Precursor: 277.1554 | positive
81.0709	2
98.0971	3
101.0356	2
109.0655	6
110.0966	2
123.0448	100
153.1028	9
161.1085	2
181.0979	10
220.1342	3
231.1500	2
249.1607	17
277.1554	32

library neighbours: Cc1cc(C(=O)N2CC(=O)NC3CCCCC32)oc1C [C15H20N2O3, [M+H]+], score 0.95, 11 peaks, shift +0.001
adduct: [M+H]+
formula: C15H20N2O3
rdbe: 7
groups: amide; lactam; piperazine; furan
smiles: N1(C(=O)c2oc(C)cc2C)CC(=O)NC2CCCCC21
instrument: Bruker timsTOF Pro 2
collision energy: 20 eV
ccs: 165.1
